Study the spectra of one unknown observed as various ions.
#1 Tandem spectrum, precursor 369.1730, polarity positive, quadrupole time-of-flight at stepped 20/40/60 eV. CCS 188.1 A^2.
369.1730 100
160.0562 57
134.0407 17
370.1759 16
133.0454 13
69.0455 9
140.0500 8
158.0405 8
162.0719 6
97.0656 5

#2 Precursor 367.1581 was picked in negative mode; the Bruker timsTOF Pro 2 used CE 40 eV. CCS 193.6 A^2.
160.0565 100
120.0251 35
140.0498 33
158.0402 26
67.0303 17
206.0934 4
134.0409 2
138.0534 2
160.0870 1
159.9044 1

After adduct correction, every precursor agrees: 368.1657 from 369.1730 as [M+H]+, 368.1654 from 367.1581 as [M-H]-.
State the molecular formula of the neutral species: C20H21FN4O2. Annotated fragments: from the [M-H]- precursor, 160.0565 C10H7FN-, 158.0402 C10H5FN-, 140.0498 C10H6N-, 120.0251 C7H3FN-, 67.0303 C3H3N2-. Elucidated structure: C1CC1(C(=O)NC1CC(Cn2ccnc2)CC1O)c1cc(F)cc(C#N)c1.
